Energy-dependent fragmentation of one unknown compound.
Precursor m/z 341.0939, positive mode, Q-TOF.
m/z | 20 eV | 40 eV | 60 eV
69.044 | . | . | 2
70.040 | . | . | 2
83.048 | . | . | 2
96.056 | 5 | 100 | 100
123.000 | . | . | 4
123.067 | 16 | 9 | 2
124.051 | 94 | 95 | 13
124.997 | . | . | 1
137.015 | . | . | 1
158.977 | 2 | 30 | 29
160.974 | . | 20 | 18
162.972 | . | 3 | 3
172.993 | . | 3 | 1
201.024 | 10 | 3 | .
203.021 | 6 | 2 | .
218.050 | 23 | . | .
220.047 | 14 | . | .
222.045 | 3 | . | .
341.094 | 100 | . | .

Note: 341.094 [C15H19Cl2N4O+] is the top peak at low CE, replaced by 96.056 [C4H6N3+] once the energy is high.
Q: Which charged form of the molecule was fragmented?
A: [M+H]+
Q: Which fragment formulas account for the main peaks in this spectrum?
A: 218.050 C10H14Cl2N+, 201.024 C10H11Cl2+, 124.051 C5H6N3O+, 123.067 C5H7N4+, 96.056 C4H6N3+
Q: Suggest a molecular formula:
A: C15H18Cl2N4O
Q: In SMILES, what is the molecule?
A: CC(C)(CNC(=O)CCc1nnc[nH]1)c1ccc(Cl)c(Cl)c1
